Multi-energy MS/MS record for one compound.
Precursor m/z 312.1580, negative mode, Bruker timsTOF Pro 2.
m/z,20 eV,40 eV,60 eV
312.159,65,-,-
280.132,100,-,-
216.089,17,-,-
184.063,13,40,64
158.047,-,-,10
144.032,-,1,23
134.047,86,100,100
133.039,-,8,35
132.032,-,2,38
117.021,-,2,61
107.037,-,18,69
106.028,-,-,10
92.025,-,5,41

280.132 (C14H14N7-) is most intense at low collision energy but is overtaken by 134.047 (C5H4N5-) at high collision energy.
Q: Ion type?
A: [M-H]-
Q: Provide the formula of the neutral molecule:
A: C15H19N7O
Q: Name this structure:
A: 6-[(2S,4R)-2-(4,5-dimethyl-1H-imidazol-2-yl)-4-methoxypyrrolidin-1-yl]-7H-purine
Q: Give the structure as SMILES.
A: COC1CC(c2nc(C)c(C)[nH]2)N(c2ncnc3nc[nH]c23)C1
